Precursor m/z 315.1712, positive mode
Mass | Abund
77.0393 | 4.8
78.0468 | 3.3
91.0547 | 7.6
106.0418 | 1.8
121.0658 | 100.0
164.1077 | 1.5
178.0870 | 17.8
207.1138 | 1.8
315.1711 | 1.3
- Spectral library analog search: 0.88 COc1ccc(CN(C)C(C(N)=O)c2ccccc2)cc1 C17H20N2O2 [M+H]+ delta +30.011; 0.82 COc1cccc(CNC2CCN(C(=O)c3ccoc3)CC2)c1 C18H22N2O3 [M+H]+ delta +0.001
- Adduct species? [M+H]+
- Candidate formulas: C12H28Cl2N4O (-0.3 ppm), C18H22N2O3 (+2.8 ppm), C16H24F2N2S (+3.5 ppm); 35 CHNOPSFCl formulas within 10 ppm
- What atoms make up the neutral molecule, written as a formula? C18H22N2O3
- Major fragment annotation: 178.0870 C10H12NO2+; 121.0658 C8H9O+; 91.0547 C7H7+; 78.0468 C6H6+; 77.0393 C6H5+
- Which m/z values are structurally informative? 121.0658 = methoxybenzyl; 91.0547 = benzyl/tropylium; 77.0393 = phenyl
- Structure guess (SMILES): COc1ccc(CNC(=O)N(C)Cc2cccc(OC)c2)cc1
- Compound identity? 1-[(3-methoxyphenyl)methyl]-3-[(4-methoxyphenyl)methyl]-1-methylurea
- MS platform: Bruker timsTOF Pro 2
- CE: stepped 20/40/60 eV
- Collision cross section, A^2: 175.9
